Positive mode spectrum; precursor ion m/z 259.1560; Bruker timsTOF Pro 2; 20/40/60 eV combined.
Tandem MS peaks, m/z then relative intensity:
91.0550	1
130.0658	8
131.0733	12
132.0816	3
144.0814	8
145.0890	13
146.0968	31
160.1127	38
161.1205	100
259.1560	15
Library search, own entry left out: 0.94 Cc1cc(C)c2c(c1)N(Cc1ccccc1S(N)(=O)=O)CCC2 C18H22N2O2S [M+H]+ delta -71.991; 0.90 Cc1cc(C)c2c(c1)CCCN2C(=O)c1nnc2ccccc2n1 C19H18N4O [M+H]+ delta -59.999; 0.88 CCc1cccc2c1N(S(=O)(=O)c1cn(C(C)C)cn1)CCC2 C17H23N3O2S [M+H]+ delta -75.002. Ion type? [M+H]+. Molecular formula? C14H18N4O. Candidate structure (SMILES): Cc1ccc2c(c1C)N(Cc1nc(=O)[nH][nH]1)CCC2.
